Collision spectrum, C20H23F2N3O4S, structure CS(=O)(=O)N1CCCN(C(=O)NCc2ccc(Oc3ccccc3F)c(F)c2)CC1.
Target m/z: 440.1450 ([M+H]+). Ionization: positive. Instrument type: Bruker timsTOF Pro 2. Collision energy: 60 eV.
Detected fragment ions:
```text
70.066 [7.2%] C4H8N+
95.030 [11.7%]
99.092 [35.8%] C5H11N2+
101.108 [56.8%] C5H13N2+
125.040 [7.4%] C7H6FO+
151.055 [10.8%]
170.053 [36.3%]
171.060 [37.1%] C12H8F+
179.086 [33.4%]
191.067 [62.4%] C12H9F2+
219.062 [100.0%] C13H9F2O+
```
CCS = 198.6
